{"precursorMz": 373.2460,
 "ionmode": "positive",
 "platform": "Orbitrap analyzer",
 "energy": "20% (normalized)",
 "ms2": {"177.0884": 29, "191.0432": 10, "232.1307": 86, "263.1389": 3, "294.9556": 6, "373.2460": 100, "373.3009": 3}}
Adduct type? [M+H]+
Peak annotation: 232.1307 C10H14N7+; 177.0884 C7H9N6+
Which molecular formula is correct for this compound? C18H28N8O
Annotated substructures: amide, tertiary amine, piperazine, pyrimidine
Proposed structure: CC1CCC(NC(=O)CN2CCN(c3ncnc4c3nnn4C)CC2)CC1
